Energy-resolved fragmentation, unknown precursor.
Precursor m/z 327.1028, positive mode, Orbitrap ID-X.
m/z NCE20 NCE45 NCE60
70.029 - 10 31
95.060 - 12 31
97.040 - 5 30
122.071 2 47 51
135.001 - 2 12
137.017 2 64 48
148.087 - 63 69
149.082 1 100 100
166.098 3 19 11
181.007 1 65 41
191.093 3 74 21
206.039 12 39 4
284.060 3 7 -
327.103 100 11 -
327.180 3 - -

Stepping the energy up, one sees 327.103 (C15H15N6OS+) lose its lead to 149.082 (C7H9N4+).
Question: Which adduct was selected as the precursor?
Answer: [M+H]+
Question: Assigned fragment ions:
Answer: 206.039 C9H8N3OS+, 191.093 C9H11N4O+, 149.082 C7H9N4+, 148.087 C8H10N3+, 137.017 C6H5N2S+, 135.001 C6H3N2S+, 122.071 C6H8N3+, 95.060 C5H7N2+
Question: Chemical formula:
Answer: C15H14N6OS
Question: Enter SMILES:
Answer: c12cnccc1sc(C(=O)N1CCN(c3cnccn3)CC1)n2
